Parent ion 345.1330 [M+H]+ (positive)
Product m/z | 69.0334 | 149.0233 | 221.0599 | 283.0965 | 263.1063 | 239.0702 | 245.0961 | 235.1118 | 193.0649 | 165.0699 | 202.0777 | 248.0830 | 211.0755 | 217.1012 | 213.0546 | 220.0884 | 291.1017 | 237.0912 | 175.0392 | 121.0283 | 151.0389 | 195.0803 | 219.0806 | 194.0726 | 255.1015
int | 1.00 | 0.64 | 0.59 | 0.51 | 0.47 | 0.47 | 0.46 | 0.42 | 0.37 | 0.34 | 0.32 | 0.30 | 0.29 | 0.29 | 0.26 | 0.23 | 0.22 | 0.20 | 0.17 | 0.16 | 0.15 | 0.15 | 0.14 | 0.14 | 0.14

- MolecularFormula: C19H20O6
- Identify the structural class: Benzenoids / Tetralins
- Name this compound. Elmycin A
- Annotation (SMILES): CC1CC(=O)C2=C(C1)CC(O)C1(O)C2C(=O)c2cccc(O)c2C1O
- Genus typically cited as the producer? Streptomyces
- Which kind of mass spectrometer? Orbitrap ID-X
- Collision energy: 60% (normalized)
